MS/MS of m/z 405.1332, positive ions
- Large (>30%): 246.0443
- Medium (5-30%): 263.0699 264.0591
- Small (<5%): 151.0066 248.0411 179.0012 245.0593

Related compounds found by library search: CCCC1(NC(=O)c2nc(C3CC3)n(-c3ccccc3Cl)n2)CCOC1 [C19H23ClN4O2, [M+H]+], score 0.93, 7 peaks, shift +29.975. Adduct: [M+H]+. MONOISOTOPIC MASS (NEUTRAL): 404.1251. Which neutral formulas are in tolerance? C9H21F5N6O4S (-1.5 ppm), C19H21ClN4O4 (+2.0 ppm), C10H26ClN8O3PS (-3.8 ppm), C17H18ClFN8O (-4.2 ppm); 182 CHNOPSFCl formulas within 10 ppm. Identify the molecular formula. C19H21ClN4O4. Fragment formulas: 246.0443 C12H9ClN3O+. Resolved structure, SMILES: C1CC1c1nc(C(=O)NC2(CC(=O)O)CCOCC2)nn1-c1ccccc1Cl. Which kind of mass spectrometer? Bruker timsTOF Pro 2. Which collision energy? 40 eV. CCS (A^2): 198.6.
